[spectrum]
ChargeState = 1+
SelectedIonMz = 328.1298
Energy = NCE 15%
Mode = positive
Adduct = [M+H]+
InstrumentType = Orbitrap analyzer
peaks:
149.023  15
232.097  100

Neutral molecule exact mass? 327.1219
Precursor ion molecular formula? C17H18N3O4+
Annotated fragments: 232.097 C13H14NO3+; 149.023 C8H5O3+
The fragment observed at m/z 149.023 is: C8H5O3+
The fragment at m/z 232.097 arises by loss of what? C4H4N2O
Formula: C17H17N3O4
Count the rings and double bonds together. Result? 11
Present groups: amide; benzene ring; piperidine; pyrimidine
Give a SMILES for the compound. O=C(c1ccc2c(c1)OCO2)N1CCCC(Oc2ccncn2)C1
